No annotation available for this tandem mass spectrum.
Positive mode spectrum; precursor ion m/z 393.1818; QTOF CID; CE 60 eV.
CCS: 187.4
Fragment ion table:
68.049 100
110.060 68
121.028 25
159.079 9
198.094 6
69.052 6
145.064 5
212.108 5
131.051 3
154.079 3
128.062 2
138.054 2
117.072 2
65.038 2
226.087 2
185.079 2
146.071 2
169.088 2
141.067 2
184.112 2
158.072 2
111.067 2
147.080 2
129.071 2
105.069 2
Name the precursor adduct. [M+H]+. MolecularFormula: C23H24N2O4. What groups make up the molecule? amide; benzene ring. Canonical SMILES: Cc1cccc2c1OCCC2NC(=O)c1ccccc1OCc1c(C)noc1C. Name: 2-[(3,5-dimethyl-1,2-oxazol-4-yl)methoxy]-N-[(4R)-8-methyl-3,4-dihydro-2H-1-benzopyran-4-yl]benzamide.
